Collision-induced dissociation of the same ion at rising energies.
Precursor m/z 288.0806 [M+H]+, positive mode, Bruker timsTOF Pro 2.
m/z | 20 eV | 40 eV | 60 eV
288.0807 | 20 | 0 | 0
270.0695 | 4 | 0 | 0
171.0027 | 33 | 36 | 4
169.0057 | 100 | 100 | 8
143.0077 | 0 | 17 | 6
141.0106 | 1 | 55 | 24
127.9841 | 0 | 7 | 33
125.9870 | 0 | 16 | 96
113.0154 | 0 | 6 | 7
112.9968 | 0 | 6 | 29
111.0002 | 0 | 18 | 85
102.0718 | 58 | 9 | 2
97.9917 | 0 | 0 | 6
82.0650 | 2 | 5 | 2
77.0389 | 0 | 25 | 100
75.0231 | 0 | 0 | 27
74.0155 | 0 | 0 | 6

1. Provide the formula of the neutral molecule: C13H15ClFNO3
2. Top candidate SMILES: COc1cc(C(=O)N2CC(F)CC2CO)ccc1Cl
